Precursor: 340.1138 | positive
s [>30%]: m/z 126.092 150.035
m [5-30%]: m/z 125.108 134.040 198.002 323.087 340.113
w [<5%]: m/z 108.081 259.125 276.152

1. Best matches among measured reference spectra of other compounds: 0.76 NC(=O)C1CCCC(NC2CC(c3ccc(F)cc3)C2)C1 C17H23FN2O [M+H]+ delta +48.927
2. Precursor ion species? [M+H]+
3. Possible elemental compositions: C15H18FN3O3S (+3.6 ppm), C9H21Cl2F2N5O2 (+7.3 ppm), C12H19F6NOS (-7.8 ppm); 74 CHNOPSFCl formulas within 10 ppm
4. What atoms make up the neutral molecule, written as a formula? C15H18FN3O3S
5. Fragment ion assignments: 323.087 C15H16FN2O3S+, 198.002 C8H5FNO2S+, 134.040 C8H5FN+, 126.092 C7H12NO+, 125.108 C7H13N2+
6. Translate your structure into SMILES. NC(=O)CC1CCCN(S(=O)(=O)c2c[nH]c3cccc(F)c23)C1
7. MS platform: Bruker timsTOF Pro 2
8. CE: 20/40/60 eV combined
